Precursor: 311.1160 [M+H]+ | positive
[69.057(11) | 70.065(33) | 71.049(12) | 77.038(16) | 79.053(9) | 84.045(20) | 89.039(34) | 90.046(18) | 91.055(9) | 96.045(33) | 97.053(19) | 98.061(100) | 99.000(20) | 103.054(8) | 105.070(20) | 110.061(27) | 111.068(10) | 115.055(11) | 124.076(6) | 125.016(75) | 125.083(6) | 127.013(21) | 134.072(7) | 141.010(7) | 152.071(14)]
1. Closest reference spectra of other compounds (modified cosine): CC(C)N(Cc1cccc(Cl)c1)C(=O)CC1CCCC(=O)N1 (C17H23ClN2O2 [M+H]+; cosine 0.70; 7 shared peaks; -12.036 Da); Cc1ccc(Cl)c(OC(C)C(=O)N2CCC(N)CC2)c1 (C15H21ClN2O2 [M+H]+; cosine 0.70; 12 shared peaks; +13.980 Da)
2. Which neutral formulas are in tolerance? C8H18F4N4O2S (+0.2 ppm), C15H19ClN2O3 (+1.0 ppm), C13H15F5N2O (-5.6 ppm), C9H19F4N2O3P (+5.7 ppm); 45 CHNOPSFCl formulas within 10 ppm
3. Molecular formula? C15H19ClN2O3
4. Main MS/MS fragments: 125.016 C7H6Cl+; 110.061 C6H8NO+; 99.000 C5H4Cl+; 98.061 C5H8NO+; 96.045 C5H6NO+; 89.039 C7H5+; 84.045 C4H6NO+; 70.065 C4H8N+
5. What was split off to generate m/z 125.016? C8H14N2O3
6. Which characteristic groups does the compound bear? amide, lactam, benzene ring, aryl chloride
7. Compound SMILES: Cc1cc(Cl)ccc1OC(C)C(=O)NC1CCC(=O)NC1
8. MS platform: Bruker timsTOF Pro 2
9. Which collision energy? 60 eV
10. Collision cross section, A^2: 169.1
